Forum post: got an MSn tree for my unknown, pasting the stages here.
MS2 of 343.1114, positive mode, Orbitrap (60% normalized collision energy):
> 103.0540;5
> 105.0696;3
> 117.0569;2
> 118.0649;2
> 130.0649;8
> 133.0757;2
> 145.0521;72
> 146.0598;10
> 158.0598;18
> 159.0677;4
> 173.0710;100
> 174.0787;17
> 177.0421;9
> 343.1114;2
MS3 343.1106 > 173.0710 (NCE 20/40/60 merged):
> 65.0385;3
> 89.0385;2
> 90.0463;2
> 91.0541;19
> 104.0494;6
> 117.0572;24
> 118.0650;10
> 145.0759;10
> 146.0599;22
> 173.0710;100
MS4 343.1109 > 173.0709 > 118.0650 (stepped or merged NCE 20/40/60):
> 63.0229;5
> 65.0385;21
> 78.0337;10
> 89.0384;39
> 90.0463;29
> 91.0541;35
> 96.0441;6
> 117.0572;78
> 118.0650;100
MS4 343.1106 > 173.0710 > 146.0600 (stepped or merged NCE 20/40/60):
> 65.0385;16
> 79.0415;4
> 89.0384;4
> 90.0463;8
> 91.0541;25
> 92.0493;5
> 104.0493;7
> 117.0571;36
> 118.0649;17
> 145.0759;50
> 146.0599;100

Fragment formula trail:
C18H19N2O3S+ -(C8H10O2S)-> C10H9N2O+ -(C2HNO)-> C8H8N+
C18H19N2O3S+ -(C8H10O2S)-> C10H9N2O+ -(CHN)-> C9H8NO+
How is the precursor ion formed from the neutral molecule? [M+H]+
Suggest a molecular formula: C18H18N2O3S
Candidate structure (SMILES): Cc1ccc(S(=O)(=O)NCc2cncc(-c3ccco3)c2)cc1C
